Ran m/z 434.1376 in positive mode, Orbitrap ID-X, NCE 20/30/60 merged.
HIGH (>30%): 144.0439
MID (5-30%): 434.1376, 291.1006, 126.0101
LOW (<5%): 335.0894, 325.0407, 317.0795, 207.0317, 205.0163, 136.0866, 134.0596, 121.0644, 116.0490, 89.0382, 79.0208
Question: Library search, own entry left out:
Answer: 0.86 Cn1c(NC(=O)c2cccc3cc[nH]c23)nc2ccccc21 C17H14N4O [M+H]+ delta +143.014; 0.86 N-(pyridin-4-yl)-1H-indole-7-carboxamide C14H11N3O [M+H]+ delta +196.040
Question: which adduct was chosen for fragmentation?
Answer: [M+H]+
Question: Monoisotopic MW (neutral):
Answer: 433.1306
Question: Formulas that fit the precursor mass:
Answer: C23H20ClN5O2 (-0.5 ppm), C23H28ClNOS2 (+0.6 ppm), C11H25FN7O6PS (-1.3 ppm), C20H20F5NO4 (-2.1 ppm), C16H30F2NO4PS2 (-4.3 ppm); 103 CHNOPSFCl formulas within 5 ppm
Question: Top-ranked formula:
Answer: C23H20ClN5O2
Question: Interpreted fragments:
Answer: 317.0795 C15H14ClN4O2+; 291.1006 C14H16ClN4O+; 144.0439 C9H6NO+; 116.0490 C8H6N+
Question: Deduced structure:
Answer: c1c(C(=O)N2CCN(c3ccc(=O)n(-c4ccc(Cl)cc4)n3)CC2)[nH]c2ccccc12
Question: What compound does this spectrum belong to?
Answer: 2-(4-CHLOROPHENYL)-6-[4-(1H-INDOLE-2-CARBONYL)PIPERAZIN-1-YL]-2,3-DIHYDROPYRIDAZIN-3-ONE
